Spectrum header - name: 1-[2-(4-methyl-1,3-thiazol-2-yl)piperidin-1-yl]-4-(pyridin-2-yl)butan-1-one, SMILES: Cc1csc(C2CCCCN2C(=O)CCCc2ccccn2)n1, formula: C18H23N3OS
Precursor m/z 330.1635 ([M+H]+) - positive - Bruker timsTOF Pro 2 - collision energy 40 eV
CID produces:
**>30%** 148.076 [C9H10NO+], 120.081 [C8H10N+]
**5-30%** 84.082 [C5H10N+]
**<5%** 100.022 [C4H6NS+], 92.050 [C6H6N+]
Ion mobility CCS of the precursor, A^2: 178.1
